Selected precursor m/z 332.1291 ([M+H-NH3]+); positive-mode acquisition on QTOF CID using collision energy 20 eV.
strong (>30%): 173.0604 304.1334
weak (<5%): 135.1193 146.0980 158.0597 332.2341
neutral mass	348.1474
formula	C21H20N2O3
fragments	304.1334 C20H18NO2+; 173.0604 C11H9O2+
neutral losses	CO (carbon monoxide) to 304.1334
smiles	o1c(C(=O)N2Cc3ccccc3CC2C(N)=O)cc2cc(C)c(C)cc12
